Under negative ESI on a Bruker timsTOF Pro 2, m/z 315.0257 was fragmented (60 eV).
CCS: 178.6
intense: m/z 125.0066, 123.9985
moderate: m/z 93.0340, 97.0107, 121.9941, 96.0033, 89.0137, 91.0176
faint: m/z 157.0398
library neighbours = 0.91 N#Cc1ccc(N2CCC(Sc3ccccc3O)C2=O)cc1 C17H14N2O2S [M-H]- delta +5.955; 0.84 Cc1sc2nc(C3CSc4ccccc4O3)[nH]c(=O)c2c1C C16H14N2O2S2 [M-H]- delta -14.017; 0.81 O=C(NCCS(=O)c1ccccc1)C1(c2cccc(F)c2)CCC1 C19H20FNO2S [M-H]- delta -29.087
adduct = [M-H]-
formula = C15H12N2O2S2
fragments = 125.0066 C6H5OS-; 123.9985 C6H4OS-; 93.0340 C6H5O-
groups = lactam; phenol; nitrile; thioether; benzene ring; thiophene
smiles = N1(c2sccc2C#N)CCC(Sc2ccccc2O)C1=O
